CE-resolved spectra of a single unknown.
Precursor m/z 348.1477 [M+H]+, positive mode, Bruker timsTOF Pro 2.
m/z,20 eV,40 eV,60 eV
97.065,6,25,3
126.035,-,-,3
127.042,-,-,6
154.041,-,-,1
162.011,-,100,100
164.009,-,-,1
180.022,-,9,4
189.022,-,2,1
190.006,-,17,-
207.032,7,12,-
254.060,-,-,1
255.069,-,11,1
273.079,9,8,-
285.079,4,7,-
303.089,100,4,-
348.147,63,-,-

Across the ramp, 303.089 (C16H16ClN2O2+) is the base peak at the low end and 162.011 (C9H5ClN+) at the high end.
Formula	C18H22ClN3O2
Smiles	CN(C)C1(CNC(=O)c2ccc3ccc(Cl)cc3n2)CCOCC1
